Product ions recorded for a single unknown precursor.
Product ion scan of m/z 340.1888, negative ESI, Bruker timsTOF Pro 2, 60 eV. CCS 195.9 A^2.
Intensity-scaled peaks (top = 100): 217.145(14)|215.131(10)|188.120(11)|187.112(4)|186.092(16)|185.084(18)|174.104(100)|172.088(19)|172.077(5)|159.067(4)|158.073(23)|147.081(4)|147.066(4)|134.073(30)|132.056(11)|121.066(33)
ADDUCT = [M-H]-
PRECURSOR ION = C17H22N7O-
FRAGMENTS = 174.104 C10H12N3-; 134.073 C7H8N3-; 121.066 C8H9O-
FORMULA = C17H23N7O
RDBE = 10
GROUPS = amide; pyrrolidine
SMILES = CCn1nncc1C(=O)N1CC(c2nc(C3CC3)n[nH]2)C(C2CC2)C1
